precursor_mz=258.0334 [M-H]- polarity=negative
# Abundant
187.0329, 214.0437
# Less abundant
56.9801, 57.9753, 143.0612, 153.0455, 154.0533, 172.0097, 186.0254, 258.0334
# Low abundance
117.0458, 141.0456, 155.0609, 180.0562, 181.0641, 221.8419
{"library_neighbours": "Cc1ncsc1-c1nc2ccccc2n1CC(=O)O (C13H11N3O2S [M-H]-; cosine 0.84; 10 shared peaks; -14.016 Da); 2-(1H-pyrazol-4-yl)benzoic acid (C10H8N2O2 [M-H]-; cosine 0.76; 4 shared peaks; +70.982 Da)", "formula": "C12H9N3O2S", "fragments": "214.0437 C11H8N3S-; 186.0254 C10H6N2S-; 143.0612 C9H7N2-", "smiles": "O=C([O-])C[n+]1c(-c2cscn2)[nH]c2ccccc21", "instrument": "Orbitrap ID-X", "collision_energy": "merged NCE 15/20/60"}
